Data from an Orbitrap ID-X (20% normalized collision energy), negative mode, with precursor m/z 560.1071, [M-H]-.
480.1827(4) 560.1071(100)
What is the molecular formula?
C23H28BrN7O3S
Major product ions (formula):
480.1827 C23H26N7O3S-
Tentative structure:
CNS(=O)(=O)c1ccccc1Nc1nc(Nc2ccc(N3CCN(C)CC3)cc2OC)ncc1Br
Name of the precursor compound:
ALK inhibitor 1
